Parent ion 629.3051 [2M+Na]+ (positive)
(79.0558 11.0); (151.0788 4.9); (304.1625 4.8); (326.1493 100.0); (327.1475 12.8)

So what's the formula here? C16H21N3O3
Output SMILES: CC1(C)CN(C(=O)C2CC2)CCN1C(=O)c1cncc(O)c1
Instrument: Bruker timsTOF Pro 2
Collision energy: 20/40/60 eV combined
